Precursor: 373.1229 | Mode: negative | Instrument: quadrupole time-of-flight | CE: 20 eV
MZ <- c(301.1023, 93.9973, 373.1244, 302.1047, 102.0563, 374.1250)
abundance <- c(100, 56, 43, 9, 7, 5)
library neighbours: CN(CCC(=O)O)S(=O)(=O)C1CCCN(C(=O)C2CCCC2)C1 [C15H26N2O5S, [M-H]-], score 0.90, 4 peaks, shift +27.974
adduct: [M-H]-
neutral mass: 374.1300
candidate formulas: C19H22N2O4S (+0.4 ppm), C14H25F3N2O2S2 (-2.1 ppm), C20H15FN6O (+2.8 ppm); 115 CHNOPSFCl formulas within 10 ppm
formula: C19H22N2O4S
smiles: CN(CCC(=O)O)S(=O)(=O)N1Cc2ccccc2CC1c1ccccc1
